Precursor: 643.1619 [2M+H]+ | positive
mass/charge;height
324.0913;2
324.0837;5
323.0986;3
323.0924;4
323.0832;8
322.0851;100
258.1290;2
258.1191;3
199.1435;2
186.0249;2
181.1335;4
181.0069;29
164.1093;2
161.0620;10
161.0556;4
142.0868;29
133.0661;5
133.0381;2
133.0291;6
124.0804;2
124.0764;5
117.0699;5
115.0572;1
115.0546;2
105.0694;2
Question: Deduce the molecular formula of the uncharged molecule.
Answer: C14H15N3O4S
Question: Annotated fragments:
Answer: 181.0069 C7H5N2O2S+, 142.0868 C7H12NO2+, 124.0764 C7H10NO+
Question: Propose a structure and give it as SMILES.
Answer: O=C(O)C1CC2CCC1N2S(=O)(=O)c1c[nH]c2ncccc12
Question: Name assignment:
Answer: 7-{1H-pyrrolo[2,3-b]pyridine-3-sulfonyl}-7-azabicyclo[2.2.1]heptane-2-carboxylic acid
Question: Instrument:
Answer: Bruker timsTOF Pro 2
Question: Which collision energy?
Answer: 60 eV
Question: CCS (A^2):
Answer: 237.5
